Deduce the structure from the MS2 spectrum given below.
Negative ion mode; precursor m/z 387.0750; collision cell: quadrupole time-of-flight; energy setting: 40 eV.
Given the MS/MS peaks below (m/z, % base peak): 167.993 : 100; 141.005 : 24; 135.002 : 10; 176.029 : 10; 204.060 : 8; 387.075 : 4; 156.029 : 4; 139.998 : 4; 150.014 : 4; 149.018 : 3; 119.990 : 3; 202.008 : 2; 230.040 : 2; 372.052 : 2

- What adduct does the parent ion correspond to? [M-H]-
- Which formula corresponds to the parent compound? C18H17FN4OS2
- Identify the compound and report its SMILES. CSc1ccc(NC(=O)C2CCCN2c2ncnc3sccc23)cc1F
